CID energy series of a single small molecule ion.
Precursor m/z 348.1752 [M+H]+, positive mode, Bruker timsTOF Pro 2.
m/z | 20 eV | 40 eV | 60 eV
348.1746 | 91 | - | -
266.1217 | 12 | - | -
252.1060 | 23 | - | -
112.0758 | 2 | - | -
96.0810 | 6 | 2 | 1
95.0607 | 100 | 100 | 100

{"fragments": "266.1217 C14H20NO2S+, 252.1060 C13H18NO2S+, 95.0607 C5H7N2+", "formula": "C18H25N3O2S", "smiles": "Cc1ccc(S(=O)(=O)C2CCCCC2NCc2ccnn2C)cc1"}
